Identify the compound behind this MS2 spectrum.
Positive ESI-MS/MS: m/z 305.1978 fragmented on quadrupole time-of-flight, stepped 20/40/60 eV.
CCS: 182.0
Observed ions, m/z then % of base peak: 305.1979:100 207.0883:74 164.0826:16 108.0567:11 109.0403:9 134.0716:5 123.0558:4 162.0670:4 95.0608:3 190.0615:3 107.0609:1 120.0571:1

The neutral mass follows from [M+H]+ as 305.1978 - 1.0073 = 304.1905 Da.
For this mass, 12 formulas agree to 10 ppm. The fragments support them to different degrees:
C16H24N4O2 +2.0 ppm, 100%
C14H29N2O3P -3.5 ppm, 89%
C15H29ClN2O2 -4.1 ppm, 87%
C11H25ClN8 +4.8 ppm, 86%
C9H21FN10O +7.0 ppm, 81%
C16H24N4O2 is favoured by the fragmentation data (+2.0 ppm; RDBE 7).
Identify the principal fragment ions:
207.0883 C9H11N4O2+, loss of C7H14
164.0826 C8H10N3O+, loss of C8H15NO
162.0670 C8H8N3O+, loss of C8H17NO
134.0716 C7H8N3+, loss of C9H17NO2
109.0403 C5H5N2O+, loss of C11H20N2O
Each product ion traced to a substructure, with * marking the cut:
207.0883 *NC(=O)c1oc(-c2cnn(C)c2)nc1C
164.0826 *c1oc(-c2cnn(C)c2)nc1C
162.0670 *c1oc(-c2cnn(C)c2)nc1C
Note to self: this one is Cc1nc(-c2cnn(C)c2)oc1C(=O)NC(C)(C)C(C)(C)C, C16H24N4O2.
